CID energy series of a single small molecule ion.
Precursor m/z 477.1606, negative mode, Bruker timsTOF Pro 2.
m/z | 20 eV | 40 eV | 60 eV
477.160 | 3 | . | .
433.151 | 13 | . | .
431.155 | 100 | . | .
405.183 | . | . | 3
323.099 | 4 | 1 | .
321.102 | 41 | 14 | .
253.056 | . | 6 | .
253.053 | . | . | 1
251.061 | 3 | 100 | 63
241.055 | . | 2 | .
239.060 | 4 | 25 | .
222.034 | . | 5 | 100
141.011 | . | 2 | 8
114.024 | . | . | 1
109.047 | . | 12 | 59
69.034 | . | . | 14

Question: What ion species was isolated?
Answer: [M+HCOO]-
Question: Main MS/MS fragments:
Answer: 431.155 C23H25ClFN2O3-; 321.102 C16H18ClN2O3-; 239.060 C11H12ClN2O2-; 109.047 C7H6F-; 69.034 C4H5O-
Question: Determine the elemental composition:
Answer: C23H26ClFN2O3
Question: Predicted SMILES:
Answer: O=C(NC1CCOC1c1ccc(Cl)cc1)N1CCC(O)(Cc2ccc(F)cc2)CC1
Question: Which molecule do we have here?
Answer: rac-N-[(2R,3S)-2-(4-chlorophenyl)oxolan-3-yl]-4-[(4-fluorophenyl)methyl]-4-hydroxypiperidine-1-carboxamide
